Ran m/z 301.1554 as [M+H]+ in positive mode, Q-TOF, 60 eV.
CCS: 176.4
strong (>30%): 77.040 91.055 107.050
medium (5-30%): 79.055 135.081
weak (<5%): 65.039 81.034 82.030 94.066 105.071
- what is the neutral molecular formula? C17H20N2O3
- Top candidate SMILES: CCOc1cccc(CNC(=O)C2(c3cc(C)no3)CC2)c1
